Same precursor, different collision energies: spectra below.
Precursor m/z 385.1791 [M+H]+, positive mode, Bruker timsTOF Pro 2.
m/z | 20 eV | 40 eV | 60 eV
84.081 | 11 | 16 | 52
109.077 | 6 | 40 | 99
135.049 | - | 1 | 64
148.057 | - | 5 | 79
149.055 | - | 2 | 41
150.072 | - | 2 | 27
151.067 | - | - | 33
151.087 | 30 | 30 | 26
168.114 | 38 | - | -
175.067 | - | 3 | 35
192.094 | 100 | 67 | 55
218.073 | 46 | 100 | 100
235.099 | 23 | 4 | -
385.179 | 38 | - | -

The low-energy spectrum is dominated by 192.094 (C10H11FN3+), the high-energy spectrum by 218.073 (C11H9FN3O+).
Predicted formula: C19H21FN6O2. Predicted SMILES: Cc1nc(C2(NC(=O)Nc3cc(C)n(-c4cccc(F)c4)n3)CCCC2)no1.
